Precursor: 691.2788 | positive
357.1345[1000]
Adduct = [2M+Na]+
Formula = C16H19FN4O3
Rdbe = 9
Instrument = Bruker timsTOF Pro 2
Collision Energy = 40 eV
Ccs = 257.0
